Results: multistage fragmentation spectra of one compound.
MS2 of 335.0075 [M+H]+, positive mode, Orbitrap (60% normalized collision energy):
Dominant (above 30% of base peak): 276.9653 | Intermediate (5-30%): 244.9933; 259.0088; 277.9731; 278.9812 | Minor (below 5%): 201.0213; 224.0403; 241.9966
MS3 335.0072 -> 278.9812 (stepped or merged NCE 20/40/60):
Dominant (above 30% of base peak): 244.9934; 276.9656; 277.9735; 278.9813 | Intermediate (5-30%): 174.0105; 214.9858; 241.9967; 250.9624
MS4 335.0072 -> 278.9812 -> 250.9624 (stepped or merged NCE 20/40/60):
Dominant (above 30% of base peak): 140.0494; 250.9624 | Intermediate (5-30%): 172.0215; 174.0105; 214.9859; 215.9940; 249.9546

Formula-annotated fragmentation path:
C15H12ClN2OS2+ -(C3H4O)-> C12H8ClN2S2+ -(CH2N)-> C11H6ClNS2+
State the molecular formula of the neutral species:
C15H11ClN2OS2
What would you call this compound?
1-{[5-(4-chlorophenyl)thieno[2,3-d]pyrimidin-4-yl]sulfanyl}acetone
SMILES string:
CC(=O)CSc1ncnc2scc(-c3ccc(Cl)cc3)c12
